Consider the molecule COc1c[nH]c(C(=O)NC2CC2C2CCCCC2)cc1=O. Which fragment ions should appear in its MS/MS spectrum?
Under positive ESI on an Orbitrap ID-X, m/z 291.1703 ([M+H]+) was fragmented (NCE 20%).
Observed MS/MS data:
strong (>30%): 181.0604 [C8H9N2O3+] 291.1705 [C16H23N2O3+] 169.0604 [C7H9N2O3+]
medium (5-30%): 81.0695 [C6H9+] 123.1164 [C9H15+] 142.0496 136.0752 [C8H10NO+]
